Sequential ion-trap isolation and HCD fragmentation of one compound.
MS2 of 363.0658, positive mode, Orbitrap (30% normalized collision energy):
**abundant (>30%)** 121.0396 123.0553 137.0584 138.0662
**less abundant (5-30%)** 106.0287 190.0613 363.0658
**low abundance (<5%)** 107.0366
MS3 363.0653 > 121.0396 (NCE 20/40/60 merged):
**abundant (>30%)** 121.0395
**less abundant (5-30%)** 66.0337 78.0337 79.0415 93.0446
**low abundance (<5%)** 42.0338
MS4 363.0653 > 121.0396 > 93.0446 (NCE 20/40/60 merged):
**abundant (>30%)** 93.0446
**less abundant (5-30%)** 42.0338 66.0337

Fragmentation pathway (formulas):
C16H13ClFN4O3+ -(C10H8ClFN2O2)-> C6H5N2O+ -(CO)-> C5H5N2+
1. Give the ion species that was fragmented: [M+H]+
2. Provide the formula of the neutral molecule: C16H12ClFN4O3
3. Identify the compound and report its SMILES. O=C(NNC1CC(=O)N(c2ccc(F)c(Cl)c2)C1=O)c1ccncc1
